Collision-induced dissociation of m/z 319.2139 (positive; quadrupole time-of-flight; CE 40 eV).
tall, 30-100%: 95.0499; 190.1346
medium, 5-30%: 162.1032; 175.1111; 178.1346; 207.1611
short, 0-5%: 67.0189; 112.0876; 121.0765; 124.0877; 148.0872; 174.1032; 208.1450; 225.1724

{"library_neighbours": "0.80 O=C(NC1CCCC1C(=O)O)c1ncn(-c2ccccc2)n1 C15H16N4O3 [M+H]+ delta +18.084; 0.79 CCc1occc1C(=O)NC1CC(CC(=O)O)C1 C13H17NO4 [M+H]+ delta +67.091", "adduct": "[M+H]+", "formula": "C17H26N4O2", "precursor_ion": "C17H27N4O2+", "fragments": "207.1611 C11H19N4+; 190.1346 C11H16N3+; 178.1346 C10H16N3+; 162.1032 C9H12N3+; 95.0499 C6H7O+", "rdbe": "7", "smiles": "CC(C)c1nnc(C2CC(O)C(CNC(=O)C=C3CCC3)C2)[nH]1"}
